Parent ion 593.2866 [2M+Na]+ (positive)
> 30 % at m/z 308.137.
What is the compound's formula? C16H19N3O2. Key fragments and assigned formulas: 308.137 C16H19N3NaO2+. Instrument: Bruker timsTOF Pro 2. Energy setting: stepped 20/40/60 eV. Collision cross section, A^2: 267.4.
